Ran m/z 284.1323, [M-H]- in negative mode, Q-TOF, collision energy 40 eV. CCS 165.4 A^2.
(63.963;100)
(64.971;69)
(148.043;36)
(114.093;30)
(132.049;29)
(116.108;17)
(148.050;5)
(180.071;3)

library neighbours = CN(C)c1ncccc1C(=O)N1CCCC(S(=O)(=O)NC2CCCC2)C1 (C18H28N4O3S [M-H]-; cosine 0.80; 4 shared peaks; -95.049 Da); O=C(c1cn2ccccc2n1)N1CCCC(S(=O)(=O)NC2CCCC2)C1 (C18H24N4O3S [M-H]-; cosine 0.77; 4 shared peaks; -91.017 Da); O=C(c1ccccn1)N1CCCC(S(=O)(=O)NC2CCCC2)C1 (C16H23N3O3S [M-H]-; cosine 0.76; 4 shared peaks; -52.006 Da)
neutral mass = 285.1399
formula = C14H23NO3S
fragments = 148.043 C5H10NO2S-; 132.049 C5H10NOS-; 116.108 C6H14NO-; 114.093 C6H12NO-; 64.971 HO2S-; 63.963 O2S-
smiles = CC(C)CC(CO)NS(=O)(=O)Cc1ccccc1C
name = N-(1-hydroxy-4-methylpentan-2-yl)-1-(2-methylphenyl)methanesulfonamide
